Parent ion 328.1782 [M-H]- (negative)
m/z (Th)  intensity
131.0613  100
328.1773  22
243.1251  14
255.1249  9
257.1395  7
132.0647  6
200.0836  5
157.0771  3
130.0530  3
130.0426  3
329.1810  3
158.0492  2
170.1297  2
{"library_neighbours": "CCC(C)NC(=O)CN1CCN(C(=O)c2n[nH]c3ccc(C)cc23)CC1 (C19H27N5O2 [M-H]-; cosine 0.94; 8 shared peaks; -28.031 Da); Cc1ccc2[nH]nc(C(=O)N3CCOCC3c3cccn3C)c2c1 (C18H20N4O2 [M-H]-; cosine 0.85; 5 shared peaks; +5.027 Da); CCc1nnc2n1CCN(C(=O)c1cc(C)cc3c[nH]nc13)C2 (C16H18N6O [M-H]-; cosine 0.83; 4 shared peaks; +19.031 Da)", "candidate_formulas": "C17H23N5O2 (+0.9 ppm), C12H26F3N5S (-1.9 ppm), C9H28ClN9S (-6.7 ppm), C10H28FN7S2 (+7.0 ppm); 26 CHNOPSFCl formulas within 10 ppm", "formula": "C17H23N5O2", "smiles": "CCNC(=O)CN1CCN(C(=O)c2n[nH]c3ccc(C)cc23)CC1", "instrument": "Bruker timsTOF Pro 2", "collision_energy": "40 eV", "ccs": "268.8"}
